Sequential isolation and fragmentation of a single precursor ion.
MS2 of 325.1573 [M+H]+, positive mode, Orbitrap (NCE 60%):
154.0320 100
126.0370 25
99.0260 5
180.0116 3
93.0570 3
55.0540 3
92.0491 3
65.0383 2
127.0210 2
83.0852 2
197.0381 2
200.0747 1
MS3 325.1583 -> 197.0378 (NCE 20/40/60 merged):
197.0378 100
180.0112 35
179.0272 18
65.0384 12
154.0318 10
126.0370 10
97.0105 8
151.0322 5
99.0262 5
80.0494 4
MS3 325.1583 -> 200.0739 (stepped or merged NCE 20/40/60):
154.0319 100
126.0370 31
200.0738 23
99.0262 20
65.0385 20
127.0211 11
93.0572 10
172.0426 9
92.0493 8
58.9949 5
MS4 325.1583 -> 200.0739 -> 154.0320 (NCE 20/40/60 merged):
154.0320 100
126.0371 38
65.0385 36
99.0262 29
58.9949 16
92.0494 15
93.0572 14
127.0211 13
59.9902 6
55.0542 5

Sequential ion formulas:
C16H25N2O3S+ -(C8H16O)-> C8H9N2O2S+
C16H25N2O3S+ -(C7H11NO)-> C9H14NO2S+ -(C2H6O)-> C7H8NOS+
{"formula": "C16H24N2O3S", "smiles": "CCOC(=O)c1c(NC(=O)NC2CCCCC2)sc(C)c1C"}
